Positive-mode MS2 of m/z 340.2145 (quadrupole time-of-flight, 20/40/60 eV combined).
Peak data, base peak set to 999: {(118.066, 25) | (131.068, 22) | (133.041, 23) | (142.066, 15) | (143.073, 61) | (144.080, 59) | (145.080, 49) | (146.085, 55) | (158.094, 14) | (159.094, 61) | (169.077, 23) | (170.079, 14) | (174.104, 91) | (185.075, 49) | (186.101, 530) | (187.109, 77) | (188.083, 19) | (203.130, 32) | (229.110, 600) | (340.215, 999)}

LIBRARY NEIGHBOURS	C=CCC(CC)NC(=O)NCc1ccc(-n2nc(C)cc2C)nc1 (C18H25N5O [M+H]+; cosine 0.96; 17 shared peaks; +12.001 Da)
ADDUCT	[M+H]+
FORMULA	C19H25N5O
SMILES	Cc1cc(C)n(-c2ccc(CNC(=O)NCC3CC=CCC3)cn2)n1
NAME	1-[(cyclohex-3-en-1-yl)methyl]-3-{[6-(3,5-dimethyl-1H-pyrazol-1-yl)pyridin-3-yl]methyl}urea
